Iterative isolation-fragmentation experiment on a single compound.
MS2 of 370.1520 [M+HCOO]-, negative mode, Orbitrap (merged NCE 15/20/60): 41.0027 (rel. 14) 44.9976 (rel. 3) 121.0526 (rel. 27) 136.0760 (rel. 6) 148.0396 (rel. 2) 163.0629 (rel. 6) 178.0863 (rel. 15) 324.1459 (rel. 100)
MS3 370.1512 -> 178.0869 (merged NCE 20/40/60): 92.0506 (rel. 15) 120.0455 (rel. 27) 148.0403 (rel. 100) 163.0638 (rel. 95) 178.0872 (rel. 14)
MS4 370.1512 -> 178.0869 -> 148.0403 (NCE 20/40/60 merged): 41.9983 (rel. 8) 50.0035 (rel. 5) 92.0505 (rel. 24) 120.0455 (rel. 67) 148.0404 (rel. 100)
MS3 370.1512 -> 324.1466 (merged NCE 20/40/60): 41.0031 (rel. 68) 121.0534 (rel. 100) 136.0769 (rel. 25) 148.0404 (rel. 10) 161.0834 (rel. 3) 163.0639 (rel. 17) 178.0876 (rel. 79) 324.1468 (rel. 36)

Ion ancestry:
C18H20N5O4- -(C8H8N4O2)-> C10H12NO2- -(C2H6)-> C8H6NO2-
C18H20N5O4- -(CH2O2)-> C17H18N5O2-
What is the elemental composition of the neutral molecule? C17H19N5O2
Can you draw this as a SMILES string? C(=O)(CCNc1cnc2cnccn12)Nc1ccc(OC)cc1C
Compound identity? 3-({IMIDAZO[1,2-A]PYRAZIN-3-YL}AMINO)-N-(4-METHOXY-2-METHYLPHENYL)PROPANAMIDE
